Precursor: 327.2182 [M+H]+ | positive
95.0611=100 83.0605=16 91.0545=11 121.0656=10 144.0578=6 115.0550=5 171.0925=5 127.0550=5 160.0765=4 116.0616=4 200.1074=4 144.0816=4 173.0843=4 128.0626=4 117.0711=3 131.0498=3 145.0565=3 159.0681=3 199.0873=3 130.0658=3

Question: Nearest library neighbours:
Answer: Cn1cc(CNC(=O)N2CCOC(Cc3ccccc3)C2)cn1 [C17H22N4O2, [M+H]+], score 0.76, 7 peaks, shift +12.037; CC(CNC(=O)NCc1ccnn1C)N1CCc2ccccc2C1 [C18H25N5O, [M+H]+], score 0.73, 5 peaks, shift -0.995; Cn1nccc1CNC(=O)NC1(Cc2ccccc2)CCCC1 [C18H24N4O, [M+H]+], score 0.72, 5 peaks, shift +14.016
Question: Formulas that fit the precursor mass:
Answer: C19H26N4O (+0.8 ppm), C11H30N6O3S (+2.8 ppm), C17H31N2O2P (-4.3 ppm), C12H31N4O4P (+8.1 ppm); 22 CHNOPSFCl formulas within 10 ppm
Question: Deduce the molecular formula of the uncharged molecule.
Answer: C19H26N4O
Question: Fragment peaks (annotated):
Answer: 95.0611 C5H7N2+, 91.0545 C7H7+, 83.0605 C4H7N2+
Question: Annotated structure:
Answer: C1CN(C2CC2)C(c2cccc(OC)c2)C1NCc1nccn1C
Question: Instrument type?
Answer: Bruker timsTOF Pro 2
Question: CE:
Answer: 60 eV
Question: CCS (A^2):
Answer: 177.1
